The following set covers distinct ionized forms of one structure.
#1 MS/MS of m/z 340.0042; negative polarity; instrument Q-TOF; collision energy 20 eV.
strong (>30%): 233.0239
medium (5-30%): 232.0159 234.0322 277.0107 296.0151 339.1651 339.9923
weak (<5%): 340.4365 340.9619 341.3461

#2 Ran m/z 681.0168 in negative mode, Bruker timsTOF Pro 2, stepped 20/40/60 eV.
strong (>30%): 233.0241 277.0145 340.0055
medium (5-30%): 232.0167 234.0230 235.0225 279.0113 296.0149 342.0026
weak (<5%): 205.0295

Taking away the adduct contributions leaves 341.0115 from 340.0042 as [M-H]-; 341.0120 from 681.0168 as [2M-H]-.
1. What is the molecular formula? C14H12ClNO5S
2. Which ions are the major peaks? from the [M-H]- precursor, 296.0151 C13H11ClNO3S-; 234.0322 C12H9ClNO2-; 232.0159 C12H7ClNO2-
3. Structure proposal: c1(C(=O)Nc2ccc(Cl)c(CS(C)=O)c2)cc(C(=O)O)co1
